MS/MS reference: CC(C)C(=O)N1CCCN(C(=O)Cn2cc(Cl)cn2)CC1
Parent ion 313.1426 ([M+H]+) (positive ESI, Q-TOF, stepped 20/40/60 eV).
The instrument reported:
+++, >30%: 243.1016 [C10H16ClN4O+]; 313.1433 [C14H22ClN4O2+]
++, 5-30%: 115.0065 [C4H4ClN2+]; 200.0592 [C8H11ClN3O+]; 101.1081 [C5H13N2+]
+, <5%: 172.0276 [C6H7ClN3O+]; 143.0014 [C5H4ClN2O+]; 171.1503 [C9H19N2O+]
Ion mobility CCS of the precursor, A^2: 164.8
